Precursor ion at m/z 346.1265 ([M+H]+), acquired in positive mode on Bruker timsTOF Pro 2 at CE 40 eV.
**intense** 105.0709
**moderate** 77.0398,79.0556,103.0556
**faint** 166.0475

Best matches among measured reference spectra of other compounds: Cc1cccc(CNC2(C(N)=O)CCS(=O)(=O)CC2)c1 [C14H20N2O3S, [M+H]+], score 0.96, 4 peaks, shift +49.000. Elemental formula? C16H18F3NO4. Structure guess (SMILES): O=C(O)C1CN(C(=O)COCCc2ccccc2)CC1C(F)(F)F.
